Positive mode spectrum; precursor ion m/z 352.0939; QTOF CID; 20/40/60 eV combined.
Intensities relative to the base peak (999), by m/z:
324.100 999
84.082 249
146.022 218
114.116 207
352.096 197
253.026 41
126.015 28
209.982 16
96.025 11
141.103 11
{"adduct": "[M+H]+", "formula": "C13H16F3N3O3S", "smiles": "CC(C)C1C(=O)NCCN1S(=O)(=O)c1ccc(C(F)(F)F)nc1", "name": "3-(propan-2-yl)-4-{[6-(trifluoromethyl)pyridin-3-yl]sulfonyl}piperazin-2-one"}
